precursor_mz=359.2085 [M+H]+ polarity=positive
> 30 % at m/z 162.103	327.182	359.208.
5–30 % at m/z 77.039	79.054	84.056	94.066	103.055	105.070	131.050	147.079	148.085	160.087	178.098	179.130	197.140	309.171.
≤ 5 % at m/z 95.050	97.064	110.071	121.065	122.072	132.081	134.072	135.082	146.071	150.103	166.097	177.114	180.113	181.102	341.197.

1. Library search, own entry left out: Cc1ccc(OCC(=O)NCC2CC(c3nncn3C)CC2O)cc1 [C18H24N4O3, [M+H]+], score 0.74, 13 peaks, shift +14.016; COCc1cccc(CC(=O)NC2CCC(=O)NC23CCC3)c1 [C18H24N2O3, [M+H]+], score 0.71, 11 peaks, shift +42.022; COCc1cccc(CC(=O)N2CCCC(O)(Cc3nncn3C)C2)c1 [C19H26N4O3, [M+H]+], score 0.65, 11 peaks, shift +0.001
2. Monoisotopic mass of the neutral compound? 358.2005
3. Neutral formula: C19H26N4O3
4. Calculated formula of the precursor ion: C19H27N4O3+
5. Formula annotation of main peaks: 327.182 C18H23N4O2+, 162.103 C9H12N3+, 105.070 C8H9+
6. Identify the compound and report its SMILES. COCc1cccc(CC(=O)NCC2CC(c3nncn3C)CC2O)c1
7. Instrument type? Bruker timsTOF Pro 2
8. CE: 20/40/60 eV combined
9. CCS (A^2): 177.8
